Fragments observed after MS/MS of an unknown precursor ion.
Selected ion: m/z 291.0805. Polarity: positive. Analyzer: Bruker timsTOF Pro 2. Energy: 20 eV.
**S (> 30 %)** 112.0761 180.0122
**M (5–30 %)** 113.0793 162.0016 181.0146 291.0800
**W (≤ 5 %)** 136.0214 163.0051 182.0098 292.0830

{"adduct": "[M+H]+", "formula": "C14H14N2O3S", "smiles": "O=C(OCCN1CCCC1=O)c1cnc2ccsc2c1", "name": "2-(2-oxopyrrolidin-1-yl)ethyl thieno[3,2-b]pyridine-6-carboxylate"}
